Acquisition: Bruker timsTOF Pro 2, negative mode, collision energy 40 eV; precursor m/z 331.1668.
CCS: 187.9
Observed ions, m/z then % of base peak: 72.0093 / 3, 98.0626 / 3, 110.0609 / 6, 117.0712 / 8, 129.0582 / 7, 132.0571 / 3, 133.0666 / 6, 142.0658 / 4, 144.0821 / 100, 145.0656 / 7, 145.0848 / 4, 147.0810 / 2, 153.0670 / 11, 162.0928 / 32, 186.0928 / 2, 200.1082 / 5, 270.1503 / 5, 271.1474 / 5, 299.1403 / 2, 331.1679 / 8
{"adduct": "[M-H]-", "formula": "C18H24N2O4", "smiles": "COc1ccccc1C1(CNC(=O)C2CCC(C(=O)O)NC2)CC1"}
